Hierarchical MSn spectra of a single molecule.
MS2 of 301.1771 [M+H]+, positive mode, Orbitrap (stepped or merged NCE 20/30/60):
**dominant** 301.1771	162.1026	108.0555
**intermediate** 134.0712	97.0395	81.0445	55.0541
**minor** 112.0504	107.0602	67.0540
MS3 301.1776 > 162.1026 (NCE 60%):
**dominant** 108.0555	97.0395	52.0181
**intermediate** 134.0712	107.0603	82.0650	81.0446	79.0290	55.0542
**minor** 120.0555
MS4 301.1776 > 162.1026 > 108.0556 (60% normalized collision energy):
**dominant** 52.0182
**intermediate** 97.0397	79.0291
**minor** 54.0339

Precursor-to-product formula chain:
C15H21N6O+ -(C6H9N3O)-> C9H12N3+ -(C4H6)-> C5H6N3+
{"formula": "C15H20N6O", "smiles": "CCOc1cc(NC2CCN(c3cnccn3)CC2)ncn1"}
